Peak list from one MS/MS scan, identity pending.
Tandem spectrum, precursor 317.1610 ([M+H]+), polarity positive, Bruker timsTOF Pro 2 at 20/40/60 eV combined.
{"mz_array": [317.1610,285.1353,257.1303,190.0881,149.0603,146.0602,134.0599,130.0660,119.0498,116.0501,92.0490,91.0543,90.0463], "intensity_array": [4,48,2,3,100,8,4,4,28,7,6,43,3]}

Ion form [M+H]+; neutral M computed as 317.1610 - 1.0073 = 316.1537.
My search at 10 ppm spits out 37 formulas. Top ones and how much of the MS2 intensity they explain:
C16H20N4O3 +0.6 ppm, 98%
C10H21N8O2P +3.8 ppm, 98%
C9H17FN10O2 +5.5 ppm, 97%
Rather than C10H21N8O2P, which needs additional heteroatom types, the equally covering C16H20N4O3 is selected (+0.6 ppm, RDBE 9).
Top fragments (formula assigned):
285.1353 C15H17N4O2+, loss of methanol (CH4O)
149.0603 C9H9O2+, loss of C7H12N4O
146.0602 C9H8NO+, loss of C7H13N3O2
119.0498 C8H7O+, loss of C8H14N4O2
116.0501 C8H6N+, loss of C8H15N3O3
92.0490 C6H6N+, loss of C10H15N3O3
91.0543 C7H7+, loss of C9H14N4O3; benzyl/tropylium
Substructures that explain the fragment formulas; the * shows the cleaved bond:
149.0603 *C(=O)c1ccccc1COC
119.0498 *c1ccccc1COC
91.0543 *Cc1ccccc1*
Structure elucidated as n1nc(C2CN(C(=O)c3ccccc3COC)CC2OC)c[nH]1; its formula is C16H20N4O3.
Isomers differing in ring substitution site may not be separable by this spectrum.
